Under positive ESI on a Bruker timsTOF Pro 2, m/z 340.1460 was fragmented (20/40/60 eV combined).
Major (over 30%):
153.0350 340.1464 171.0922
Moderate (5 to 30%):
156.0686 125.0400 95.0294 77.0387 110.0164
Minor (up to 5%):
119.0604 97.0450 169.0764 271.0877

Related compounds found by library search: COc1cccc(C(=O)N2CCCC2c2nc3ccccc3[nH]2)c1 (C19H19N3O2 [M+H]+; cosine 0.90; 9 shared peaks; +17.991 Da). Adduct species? [M+H]+. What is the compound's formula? C19H18FN3O2. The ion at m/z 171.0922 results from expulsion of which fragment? C8H8FNO2. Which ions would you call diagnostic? 77.0387 = phenyl. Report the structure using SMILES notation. COc1ccc(C(=O)N2CCCC2c2nc3ccccc3[nH]2)cc1F.
